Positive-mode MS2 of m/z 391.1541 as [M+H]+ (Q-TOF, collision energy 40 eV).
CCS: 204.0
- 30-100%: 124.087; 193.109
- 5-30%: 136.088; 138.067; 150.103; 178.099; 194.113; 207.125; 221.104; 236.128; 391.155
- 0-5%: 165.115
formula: C19H23ClN4O3
name: 2-(4-chloro-3,5-dimethylphenoxy)-N-[1-(1,3-dimethyl-1H-pyrazol-5-yl)-2-oxopyrrolidin-3-yl]acetamide
smiles: Cc1cc(N2CCC(NC(=O)COc3cc(C)c(Cl)c(C)c3)C2=O)n(C)n1
